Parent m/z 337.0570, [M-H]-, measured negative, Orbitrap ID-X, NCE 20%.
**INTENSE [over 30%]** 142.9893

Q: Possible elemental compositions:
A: C13H14ClF3N2O3 (-0.7 ppm), C13H19FO5S2 (-4.5 ppm), C14H9F3N4O3 (+4.7 ppm); 51 CHNOPSFCl formulas within 5 ppm
Q: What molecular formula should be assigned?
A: C13H14ClF3N2O3
Q: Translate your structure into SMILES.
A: CCC(C)NC(=O)NC1(C(F)(F)F)Oc2ccc(Cl)cc2O1
Q: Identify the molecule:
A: N-(sec-butyl)-N'-[5-chloro-2-(trifluoromethyl)-1,3-benzodioxol-2-yl]urea
